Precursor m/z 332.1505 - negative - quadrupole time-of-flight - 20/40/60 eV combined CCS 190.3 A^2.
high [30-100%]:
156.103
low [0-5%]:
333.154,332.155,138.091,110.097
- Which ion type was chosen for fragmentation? [M-H]-
- Mass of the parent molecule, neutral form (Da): 333.1576
- Proposed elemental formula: C18H23NO5
- Write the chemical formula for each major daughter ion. 156.103 C8H14NO2-, 138.091 C8H12NO-, 110.097 C7H12N-
- What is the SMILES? O=C(O)CCC1CCCCN1C(=O)Cc1ccc2c(c1)OCCO2
